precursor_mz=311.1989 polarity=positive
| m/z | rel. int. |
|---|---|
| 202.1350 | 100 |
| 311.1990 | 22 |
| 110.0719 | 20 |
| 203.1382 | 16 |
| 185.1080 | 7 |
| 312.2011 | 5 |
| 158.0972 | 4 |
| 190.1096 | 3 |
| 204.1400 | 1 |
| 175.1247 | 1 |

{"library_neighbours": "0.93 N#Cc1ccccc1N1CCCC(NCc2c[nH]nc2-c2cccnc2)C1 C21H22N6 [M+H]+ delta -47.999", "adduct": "[M+H]+", "candidate_formulas": "C14H31FN2S2 (+1.1 ppm), C17H22N6 (+3.3 ppm), C14H26N6S (-7.6 ppm), C15H32Cl2N2 (-8.5 ppm); 22 CHNOPSFCl formulas within 10 ppm", "formula": "C17H22N6", "fragments": "202.1350 C12H16N3+; 185.1080 C12H13N2+; 110.0719 C5H8N3+", "smiles": "Cc1ccc(C)c(-n2ncc(NC(C)c3cnn(C)n3)c2C)c1", "name": "1-(2,5-dimethylphenyl)-5-methyl-N-[1-(2-methyl-2H-1,2,3-triazol-4-yl)ethyl]-1H-pyrazol-4-amine", "instrument": "Bruker timsTOF Pro 2", "collision_energy": "20 eV", "ccs": "173.0"}
